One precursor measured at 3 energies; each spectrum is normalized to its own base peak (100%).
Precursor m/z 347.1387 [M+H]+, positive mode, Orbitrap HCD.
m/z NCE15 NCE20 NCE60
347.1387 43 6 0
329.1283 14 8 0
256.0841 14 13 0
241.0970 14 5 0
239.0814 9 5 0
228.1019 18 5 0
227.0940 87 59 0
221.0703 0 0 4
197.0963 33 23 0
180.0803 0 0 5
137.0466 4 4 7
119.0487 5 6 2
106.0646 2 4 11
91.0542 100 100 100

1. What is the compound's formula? C21H18N2O3
2. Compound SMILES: O=C(O)c1ccccc1NN=Cc1ccccc1OCc1ccccc1
